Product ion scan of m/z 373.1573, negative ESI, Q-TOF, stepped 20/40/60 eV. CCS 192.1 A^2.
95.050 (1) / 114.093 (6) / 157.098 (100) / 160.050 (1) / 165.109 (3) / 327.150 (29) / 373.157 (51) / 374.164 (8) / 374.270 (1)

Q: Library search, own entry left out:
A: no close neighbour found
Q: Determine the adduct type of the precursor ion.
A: [M+HCOO]-
Q: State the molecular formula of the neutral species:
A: C16H22F2N2O3
Q: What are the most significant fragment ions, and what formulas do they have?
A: 327.150 C16H21F2N2O3-; 157.098 C7H13N2O2-; 114.093 C6H12NO-
Q: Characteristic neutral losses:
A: CH2O2 (formic acid from the adduct) to 327.150
Q: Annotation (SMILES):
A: O=C(NCCc1ccc(OC(F)F)cc1)NCC1CCCC1O
